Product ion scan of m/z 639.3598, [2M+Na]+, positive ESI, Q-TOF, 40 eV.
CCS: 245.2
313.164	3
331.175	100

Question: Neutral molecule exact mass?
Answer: 308.1848
Question: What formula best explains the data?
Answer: C15H24N4O3
Question: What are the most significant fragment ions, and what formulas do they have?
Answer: 331.175 C15H24N4NaO3+
Question: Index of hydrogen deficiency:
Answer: 6
